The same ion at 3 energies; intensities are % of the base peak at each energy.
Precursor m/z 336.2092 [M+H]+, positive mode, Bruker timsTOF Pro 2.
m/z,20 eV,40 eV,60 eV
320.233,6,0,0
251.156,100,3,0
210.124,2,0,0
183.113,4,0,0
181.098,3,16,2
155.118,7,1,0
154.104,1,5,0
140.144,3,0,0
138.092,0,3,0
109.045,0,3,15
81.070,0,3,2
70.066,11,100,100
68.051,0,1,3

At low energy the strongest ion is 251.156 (C14H20FN2O+), but at high energy 70.066 (C4H8N+) outgrows it.
1. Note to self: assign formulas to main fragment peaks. 251.156 C14H20FN2O+, 181.098 C9H13N2O2+, 109.045 C7H6F+, 70.066 C4H8N+
2. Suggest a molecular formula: C18H26FN3O2
3. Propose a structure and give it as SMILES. C1(C(=O)NCCCc2cccc(F)c2)CCCN1C(=O)NC(C)C
